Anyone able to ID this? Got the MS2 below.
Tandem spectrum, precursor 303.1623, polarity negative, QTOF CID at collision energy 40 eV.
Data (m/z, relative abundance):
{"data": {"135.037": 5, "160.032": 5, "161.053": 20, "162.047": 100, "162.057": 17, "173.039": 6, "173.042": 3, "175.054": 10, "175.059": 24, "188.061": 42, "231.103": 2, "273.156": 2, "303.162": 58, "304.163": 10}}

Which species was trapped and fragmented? [M-H]-. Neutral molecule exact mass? 304.1699. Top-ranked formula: C16H21FN4O. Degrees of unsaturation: 8. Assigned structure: CC1(C)COCCN1CCNc1ncnc2ccc(F)cc12. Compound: N-[2-(3,3-dimethylmorpholin-4-yl)ethyl]-6-fluoroquinazolin-4-amine.
